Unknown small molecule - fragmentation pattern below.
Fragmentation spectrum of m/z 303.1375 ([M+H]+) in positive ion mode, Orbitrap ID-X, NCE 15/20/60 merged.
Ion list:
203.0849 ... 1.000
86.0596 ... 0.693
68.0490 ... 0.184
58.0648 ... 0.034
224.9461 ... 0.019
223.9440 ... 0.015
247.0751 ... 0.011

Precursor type [M+H]+; M(neutral) = 303.1375 - 1.0073 = 302.1302 Da.
Of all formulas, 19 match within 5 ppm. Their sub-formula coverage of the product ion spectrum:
C11H16F2N6O2 -0.2 ppm, 98%
C13H22N2O4S +0.6 ppm, 98%
C12H20FN4O2P -1.9 ppm, 98%
C14H15FN6O +3.6 ppm, 98%
C13H22N2O4S or C11H16F2N6O2? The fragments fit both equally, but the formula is C13H22N2O4S (+0.6 ppm, RDBE 4).
Which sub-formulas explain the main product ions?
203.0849 C8H15N2O2S+, loss of C5H8O2 (Boc group as isobutene + CO2)
86.0596 C4H8NO+, loss of C9H15NO3S
68.0490 C4H6N+, loss of C9H17NO4S
58.0648 C3H8N+, loss of C10H15NO4S
Output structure C1CSCN1C(=O)C1CC(O)CN1C(=O)OC(C)(C)C, formula C13H22N2O4S.
